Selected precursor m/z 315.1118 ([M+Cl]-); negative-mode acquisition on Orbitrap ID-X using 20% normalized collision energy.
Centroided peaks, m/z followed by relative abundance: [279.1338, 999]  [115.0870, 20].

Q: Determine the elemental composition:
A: C14H20N2O4
Q: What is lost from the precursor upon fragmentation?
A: ClH (hydrogen chloride) to 279.1338
Q: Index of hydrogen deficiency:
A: 6
Q: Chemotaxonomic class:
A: Amino acids, peptides, and analogues
Q: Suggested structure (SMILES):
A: CC(C)C(N)C(=O)NC(Cc1ccc(O)cc1)C(=O)O
Q: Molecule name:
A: Val-Tyr
